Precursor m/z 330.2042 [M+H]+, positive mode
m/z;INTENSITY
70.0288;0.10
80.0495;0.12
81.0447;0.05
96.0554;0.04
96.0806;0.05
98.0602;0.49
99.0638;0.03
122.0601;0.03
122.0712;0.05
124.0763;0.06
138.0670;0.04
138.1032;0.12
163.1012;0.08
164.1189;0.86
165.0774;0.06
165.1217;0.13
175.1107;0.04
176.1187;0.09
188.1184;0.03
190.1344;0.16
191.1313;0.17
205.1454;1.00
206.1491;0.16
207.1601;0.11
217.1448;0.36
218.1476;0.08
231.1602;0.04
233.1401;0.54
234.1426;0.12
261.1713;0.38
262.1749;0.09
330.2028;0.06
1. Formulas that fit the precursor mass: C16H23N7O (+1.6 ppm), C11H29FN5O3P (-6.9 ppm), C15H30F3NOS (-9.4 ppm); 23 CHNOPSFCl formulas within 10 ppm
2. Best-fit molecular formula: C16H23N7O
3. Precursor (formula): C16H24N7O+
4. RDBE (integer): 9
5. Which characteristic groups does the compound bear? amide
6. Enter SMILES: CC1c2nnc(C3CCCC3)n2CCN1C(=O)CCn1ccnn1
7. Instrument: Bruker timsTOF Pro 2
8. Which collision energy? 40 eV
9. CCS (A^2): 171.7
